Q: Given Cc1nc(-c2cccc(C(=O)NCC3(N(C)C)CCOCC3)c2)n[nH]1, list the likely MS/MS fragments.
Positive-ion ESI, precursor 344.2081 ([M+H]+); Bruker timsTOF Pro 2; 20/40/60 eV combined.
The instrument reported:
Intense (> 30 %): 158.072, 186.067, 299.150, 344.208
Moderate (5–30 %): 90.034, 97.065, 117.045, 203.093
